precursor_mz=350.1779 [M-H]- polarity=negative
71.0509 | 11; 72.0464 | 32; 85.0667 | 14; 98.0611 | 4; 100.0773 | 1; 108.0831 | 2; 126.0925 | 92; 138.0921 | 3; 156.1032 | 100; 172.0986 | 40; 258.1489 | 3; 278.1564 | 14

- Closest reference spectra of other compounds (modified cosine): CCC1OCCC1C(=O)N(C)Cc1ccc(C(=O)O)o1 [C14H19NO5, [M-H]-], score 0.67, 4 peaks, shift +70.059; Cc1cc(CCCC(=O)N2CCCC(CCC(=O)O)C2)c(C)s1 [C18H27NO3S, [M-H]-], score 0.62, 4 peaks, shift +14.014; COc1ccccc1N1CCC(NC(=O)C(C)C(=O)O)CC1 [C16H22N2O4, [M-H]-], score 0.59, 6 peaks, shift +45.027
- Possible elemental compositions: C19H26FNO4 (+1.7 ppm), C17H28F3NOS (+2.3 ppm), C15H31ClN3O2P (+2.7 ppm), C12H23F2N7O3 (+6.1 ppm), C15H22FN7O2 (+9.3 ppm); 34 CHNOPSFCl formulas within 10 ppm
- What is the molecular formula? C19H26FNO4
- SMILES: CC(CCc1ccccc1F)C(=O)N(CCC(=O)O)C1CCOCC1
- Instrument: Bruker timsTOF Pro 2
- Which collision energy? 40 eV
- CCS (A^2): 186.9
